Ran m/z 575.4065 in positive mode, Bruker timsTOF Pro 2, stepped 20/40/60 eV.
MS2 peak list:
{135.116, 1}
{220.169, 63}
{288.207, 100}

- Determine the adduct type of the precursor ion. [2M+H]+
- State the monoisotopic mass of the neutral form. 287.1998
- Which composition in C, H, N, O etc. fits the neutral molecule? C17H25N3O
- Product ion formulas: 288.207 C17H26N3O+, 220.169 C14H22NO+
- SMILES: O=C(NCCCn1ccnc1)C12CC3CC(CC(C3)C1)C2
